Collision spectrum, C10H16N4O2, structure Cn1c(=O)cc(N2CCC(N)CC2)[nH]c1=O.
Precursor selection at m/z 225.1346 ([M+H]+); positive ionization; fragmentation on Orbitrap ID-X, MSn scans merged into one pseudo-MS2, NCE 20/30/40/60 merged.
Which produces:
'44.049' '0.09'; '55.029' '0.06'; '55.054' '0.15'; '56.013' '0.03'; '56.049' '0.07'; '58.029' '0.03'; '67.054' '0.03'; '68.013' '0.11'; '70.065' '0.04'; '82.065' '0.03'; '84.081' '0.23'; '87.055' '0.11'; '97.040' '0.07'; '99.092' '0.05'; '109.076' '0.03'; '151.087' '0.12'; '154.061' '0.34'; '165.007' '0.03'; '208.108' '0.71'; '225.135' '1.00'
